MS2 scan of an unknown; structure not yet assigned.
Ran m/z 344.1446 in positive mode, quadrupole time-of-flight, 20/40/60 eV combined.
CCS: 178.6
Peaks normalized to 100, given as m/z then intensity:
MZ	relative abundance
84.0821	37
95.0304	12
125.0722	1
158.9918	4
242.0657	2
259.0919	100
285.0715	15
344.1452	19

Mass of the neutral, [M+H]+ basis: 344.1446 - 1.0073 = 343.1373 Da
Formula: C15H22FN3O3S, +2.1 ppm, RDBE 6 (one of 60 candidates at 10 ppm).
With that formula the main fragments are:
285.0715 C12H14FN2O3S+, loss of C3H9N
259.0919 C11H16FN2O2S+, loss of C4H7NO
158.9918 C6H4FO2S+, loss of C9H19N3O
95.0304 C6H4F+, loss of C9H19N3O3S
84.0821 C5H10N+, loss of C10H13FN2O3S; tetrahydropyridinium (piperidine type)
Substructures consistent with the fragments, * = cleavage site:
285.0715 *C(=O)N1CCCC(NS(=O)(=O)c2cccc(F)c2)C1
259.0919 *N1CCCC(NS(=O)(=O)c2cccc(F)c2)C1
158.9918 *S(=O)(=O)c1cccc(F)c1
95.0304 *c1cccc(F)c1
Output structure C(=O)(NC(C)C)N1CCCC(NS(=O)(=O)c2cccc(F)c2)C1, formula C15H22FN3O3S.
